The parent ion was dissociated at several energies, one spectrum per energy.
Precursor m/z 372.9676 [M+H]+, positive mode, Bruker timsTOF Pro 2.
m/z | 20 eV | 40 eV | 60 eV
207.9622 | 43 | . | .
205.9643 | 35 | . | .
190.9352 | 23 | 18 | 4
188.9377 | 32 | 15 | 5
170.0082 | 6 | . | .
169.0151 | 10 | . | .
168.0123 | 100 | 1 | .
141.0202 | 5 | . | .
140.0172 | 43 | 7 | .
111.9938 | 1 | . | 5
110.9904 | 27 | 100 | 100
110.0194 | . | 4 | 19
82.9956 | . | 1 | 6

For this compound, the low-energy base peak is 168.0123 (C7H6NO2S+) and the high-energy base peak is 110.9904 (C5H3OS+).
Top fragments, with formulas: 205.9643 C6H9BrNS+, 188.9377 C6H6BrS+, 168.0123 C7H6NO2S+, 140.0172 C6H6NOS+, 110.9904 C5H3OS+, 110.0194 C6H6S+. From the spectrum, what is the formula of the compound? C13H13BrN2O2S2. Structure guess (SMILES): c1cc(Br)sc1CCNC(=O)CNC(=O)c1cccs1.
